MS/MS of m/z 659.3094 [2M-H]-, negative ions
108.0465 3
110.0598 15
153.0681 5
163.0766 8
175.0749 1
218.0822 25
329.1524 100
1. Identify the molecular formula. C18H22N2O4
2. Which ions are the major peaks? 329.1524 C18H21N2O4-; 218.0822 C12H12NO3-; 110.0598 C6H8NO-
3. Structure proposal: O=C(NCC(Cc1cccc(C)c1)C(=O)O)C1(C#N)CCOCC1
4. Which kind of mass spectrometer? Bruker timsTOF Pro 2
5. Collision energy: 60 eV
6. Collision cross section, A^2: 254.2
